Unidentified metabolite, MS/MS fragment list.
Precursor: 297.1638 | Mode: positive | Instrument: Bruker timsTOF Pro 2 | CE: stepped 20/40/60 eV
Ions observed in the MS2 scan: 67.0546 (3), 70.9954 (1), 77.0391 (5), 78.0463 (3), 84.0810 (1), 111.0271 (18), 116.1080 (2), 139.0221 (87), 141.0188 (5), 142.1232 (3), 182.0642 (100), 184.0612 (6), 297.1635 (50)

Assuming [M+H]+, subtracting the adduct gives 297.1638 - 1.0073 = 296.1565 Da for the neutral.
Against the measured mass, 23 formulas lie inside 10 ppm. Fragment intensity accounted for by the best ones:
C13H18F2N6 +1.4 ppm, 86%
C15H24N2O2S +2.3 ppm, 95%
C12H22F2N2O4 +5.9 ppm, 92%
Looks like C15H24N2O2S is the answer: fragments fit, +2.3 ppm, RDBE 5.
With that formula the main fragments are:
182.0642 C9H12NOS+, loss of C6H13NO
142.1232 C8H16NO+, loss of C7H9NOS
139.0221 C7H7OS+, loss of C8H18N2O
111.0271 C6H7S+, loss of C9H18N2O2
77.0391 C6H5+, loss of C9H20N2O2S
67.0546 C5H7+, loss of C10H18N2O2S
Solution: N-[2-(4-methoxypiperidin-1-yl)ethyl]-2,5-dimethylthiophene-3-carboxamide (C15H24N2O2S), SMILES C(CNC(=O)c1cc(C)sc1C)N1CCC(OC)CC1.
